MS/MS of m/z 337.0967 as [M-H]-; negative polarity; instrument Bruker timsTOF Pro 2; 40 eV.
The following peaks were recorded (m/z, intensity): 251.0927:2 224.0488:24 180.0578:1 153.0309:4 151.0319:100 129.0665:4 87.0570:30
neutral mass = 338.1033
precursor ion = C16H18ClN2O4-
fragments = 224.0488 C11H11ClNO2-; 151.0319 C9H8Cl-; 129.0665 C5H9N2O2-; 87.0570 C3H7N2O-
formula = C16H19ClN2O4
rdbe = 8
groups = carboxylic acid, amide, benzene ring, pyrrolidine, aryl chloride
smiles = CC(=O)N(C)CC(=O)N1CC(C(=O)O)C(c2ccc(Cl)cc2)C1
